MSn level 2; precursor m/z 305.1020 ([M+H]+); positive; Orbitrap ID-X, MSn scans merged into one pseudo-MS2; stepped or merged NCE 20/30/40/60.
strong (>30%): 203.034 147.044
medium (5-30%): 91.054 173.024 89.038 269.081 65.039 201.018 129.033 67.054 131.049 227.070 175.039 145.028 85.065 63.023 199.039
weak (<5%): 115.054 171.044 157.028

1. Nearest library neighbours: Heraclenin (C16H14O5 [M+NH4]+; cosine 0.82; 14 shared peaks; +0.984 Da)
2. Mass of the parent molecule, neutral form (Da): 304.0947
3. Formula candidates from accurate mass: C16H16O6 (+0.1 ppm), C9H13F5N4O2 (-3.8 ppm), C17H17FO2S (+4.6 ppm); 30 CHNOPSFCl formulas within 5 ppm
4. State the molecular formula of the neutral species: C16H16O6
5. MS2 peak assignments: 269.081 C16H13O4+; 203.034 C11H7O4+; 201.018 C11H5O4+; 173.024 C10H5O3+; 65.039 C5H5+
6. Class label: Coumarins and derivatives / Furanocoumarins
7. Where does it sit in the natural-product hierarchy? Shikimates and Phenylpropanoids > Coumarins
8. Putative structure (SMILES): o1ccc2cc3ccc(=O)oc3c(OCC(O)C(C)(C)O)c12
9. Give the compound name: Heraclenol
10. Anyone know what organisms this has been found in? Skimmia laureola, Rhadinothamnus rudis, Metrodorea flavida, Decatropis bicolor and others
